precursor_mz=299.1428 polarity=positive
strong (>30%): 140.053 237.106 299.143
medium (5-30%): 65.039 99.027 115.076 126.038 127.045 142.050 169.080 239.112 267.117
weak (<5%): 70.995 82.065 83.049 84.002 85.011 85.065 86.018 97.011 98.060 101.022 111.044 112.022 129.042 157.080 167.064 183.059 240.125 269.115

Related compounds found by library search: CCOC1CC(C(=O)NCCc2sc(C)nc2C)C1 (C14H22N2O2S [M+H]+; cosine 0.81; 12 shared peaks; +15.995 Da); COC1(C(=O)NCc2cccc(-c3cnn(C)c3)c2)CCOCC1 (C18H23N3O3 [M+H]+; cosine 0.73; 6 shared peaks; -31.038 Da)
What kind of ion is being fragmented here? [M+H]+
Formulas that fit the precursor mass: C14H22N2O3S (+1.4 ppm), C13H24ClFO4 (+2.7 ppm), C12H27O4PS (-4.2 ppm), C15H23O4P (+7.1 ppm); 32 CHNOPSFCl formulas within 10 ppm
Q: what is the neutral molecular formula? C14H22N2O3S
Deduce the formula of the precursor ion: C14H23N2O3S+
Label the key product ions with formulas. 267.117 C13H19N2O2S+, 237.106 C12H17N2OS+, 140.053 C7H10NS+, 127.045 C6H9NS+, 126.038 C6H8NS+
Losses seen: CH4O (methanol) to 267.117
How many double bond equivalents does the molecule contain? 5
Assigned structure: C1COCCC1(OC)C(=O)NCCc1sc(C)nc1C
Instrument: Bruker timsTOF Pro 2
Energy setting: stepped 20/40/60 eV
CCS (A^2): 168.7
